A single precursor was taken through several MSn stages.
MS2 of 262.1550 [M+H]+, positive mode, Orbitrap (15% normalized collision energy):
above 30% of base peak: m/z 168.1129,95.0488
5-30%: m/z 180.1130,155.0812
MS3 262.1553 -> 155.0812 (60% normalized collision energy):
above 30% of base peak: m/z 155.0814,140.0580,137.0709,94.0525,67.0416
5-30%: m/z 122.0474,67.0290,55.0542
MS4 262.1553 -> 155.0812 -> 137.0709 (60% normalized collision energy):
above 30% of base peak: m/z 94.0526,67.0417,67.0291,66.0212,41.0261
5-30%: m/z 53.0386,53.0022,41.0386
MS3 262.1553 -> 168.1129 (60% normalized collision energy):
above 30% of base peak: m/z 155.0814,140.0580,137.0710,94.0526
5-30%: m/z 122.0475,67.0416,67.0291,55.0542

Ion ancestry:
C14H20N3O2+ -(C6H6O)-> C8H14N3O+
Question: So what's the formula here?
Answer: C14H19N3O2
Question: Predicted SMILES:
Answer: Cc1ccc(CN(C)C(=O)c2cc(C(C)C)[nH]n2)o1
